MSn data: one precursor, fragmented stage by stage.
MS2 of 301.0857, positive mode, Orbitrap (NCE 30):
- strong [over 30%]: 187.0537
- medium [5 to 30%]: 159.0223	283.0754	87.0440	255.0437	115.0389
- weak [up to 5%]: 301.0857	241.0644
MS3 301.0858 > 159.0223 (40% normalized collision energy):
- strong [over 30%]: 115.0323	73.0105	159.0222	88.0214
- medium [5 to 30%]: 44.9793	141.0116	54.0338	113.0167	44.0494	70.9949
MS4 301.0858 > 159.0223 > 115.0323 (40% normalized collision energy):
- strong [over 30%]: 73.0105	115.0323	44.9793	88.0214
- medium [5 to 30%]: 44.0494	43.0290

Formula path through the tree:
C12H17N2O5S+ -(C7H10O3)-> C5H7N2O2S+ -(CO2)-> C4H7N2S+
Precursor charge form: [M+H]+
What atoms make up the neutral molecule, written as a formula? C12H16N2O5S
Annotation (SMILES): O=C(OCC)c1sc(NC(=O)CCCC(=O)O)nc1C
